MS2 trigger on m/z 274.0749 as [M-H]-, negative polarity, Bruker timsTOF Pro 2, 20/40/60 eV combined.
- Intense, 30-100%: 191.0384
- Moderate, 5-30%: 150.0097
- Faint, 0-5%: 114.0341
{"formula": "C14H14ClN3O", "smiles": "Cc1nn(-c2ccc(Cl)cc2)cc1C(=O)NC1CC1"}
